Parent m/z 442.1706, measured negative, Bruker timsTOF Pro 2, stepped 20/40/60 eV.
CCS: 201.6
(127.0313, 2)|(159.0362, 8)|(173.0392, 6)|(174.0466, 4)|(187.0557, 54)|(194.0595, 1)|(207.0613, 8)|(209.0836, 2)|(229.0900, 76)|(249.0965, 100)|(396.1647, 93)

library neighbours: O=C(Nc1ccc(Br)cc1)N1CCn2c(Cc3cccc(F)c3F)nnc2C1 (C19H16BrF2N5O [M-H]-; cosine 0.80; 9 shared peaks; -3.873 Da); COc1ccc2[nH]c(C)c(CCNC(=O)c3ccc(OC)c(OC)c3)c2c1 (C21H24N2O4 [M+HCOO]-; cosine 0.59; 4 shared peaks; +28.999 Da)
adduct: [M+HCOO]-
formula: C21H21F2N5O
precursor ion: C22H22F2N5O3-
fragments: 396.1647 C21H20F2N5O-; 249.0965 C12H11F2N4-; 229.0900 C12H10FN4-; 174.0466 C9H5FN3-; 159.0362 C9H4FN2-
neutral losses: CH2O2 (formic acid from the adduct) to 396.1647
smiles: O=C(NCCc1ccccc1)N1CCn2c(Cc3cccc(F)c3F)nnc2C1
name: 3-[(2,3-difluorophenyl)methyl]-N-(2-phenylethyl)-5H,6H,7H,8H-[1,2,4]triazolo[4,3-a]pyrazine-7-carboxamide
